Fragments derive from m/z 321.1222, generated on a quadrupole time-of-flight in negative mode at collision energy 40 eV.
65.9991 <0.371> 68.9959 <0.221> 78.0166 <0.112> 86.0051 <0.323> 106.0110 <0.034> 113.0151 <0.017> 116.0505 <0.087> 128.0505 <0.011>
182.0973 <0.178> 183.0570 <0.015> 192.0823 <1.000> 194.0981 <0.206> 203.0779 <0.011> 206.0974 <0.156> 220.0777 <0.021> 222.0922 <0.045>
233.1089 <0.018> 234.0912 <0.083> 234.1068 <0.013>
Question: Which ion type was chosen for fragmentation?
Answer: [M-H]-
Question: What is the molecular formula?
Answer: C17H17F3N2O
Question: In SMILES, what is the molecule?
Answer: O=C(CNc1ccccc1Cc1ccccc1)NCC(F)(F)F
Question: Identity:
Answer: 2-[(2-benzylphenyl)amino]-N-(2,2,2-trifluoroethyl)acetamide
